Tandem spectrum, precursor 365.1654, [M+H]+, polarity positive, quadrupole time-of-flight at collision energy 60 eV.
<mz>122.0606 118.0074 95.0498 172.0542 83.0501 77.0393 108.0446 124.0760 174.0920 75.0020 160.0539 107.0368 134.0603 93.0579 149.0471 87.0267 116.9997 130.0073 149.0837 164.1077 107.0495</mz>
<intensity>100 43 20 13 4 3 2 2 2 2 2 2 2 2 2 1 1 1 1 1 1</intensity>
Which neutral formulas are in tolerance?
C17H24N4O3S (+3.3 ppm), C11H24ClF3N6O2 (-5.5 ppm), C14H26Cl2N6O (+9.9 ppm); 76 CHNOPSFCl formulas within 10 ppm
Give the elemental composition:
C17H24N4O3S
Which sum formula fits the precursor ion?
C17H25N4O3S+
Give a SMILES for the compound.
CCCn1c(O)nnc1SC(C(=O)Nc1ccc(OC)cc1)C(C)C
